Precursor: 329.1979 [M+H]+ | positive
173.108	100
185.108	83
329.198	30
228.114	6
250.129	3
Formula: C18H24N4O2
Fragments: 228.114 C13H14N3O+; 185.108 C12H13N2+; 173.108 C11H13N2+
Smiles: Cc1nn(-c2ccccc2)c(C)c1CNC(=O)NCC1CCOC1
Instrument: Bruker timsTOF Pro 2
Collision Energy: 20 eV
Ccs: 180.0
